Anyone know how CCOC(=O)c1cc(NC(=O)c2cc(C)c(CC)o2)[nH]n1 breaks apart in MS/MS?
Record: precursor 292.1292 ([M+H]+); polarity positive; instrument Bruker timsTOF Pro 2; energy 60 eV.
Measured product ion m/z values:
moderate, 5-30%	77.039 [C6H5+] / 79.055 [C6H7+] / 81.070 [C6H9+] / 91.055 [C7H7+] / 120.045 [C7H6NO+] / 136.015 [C5H2N3O2+]
major, >30%	81.009 [C3HN2O+] / 137.061 [C8H9O2+]
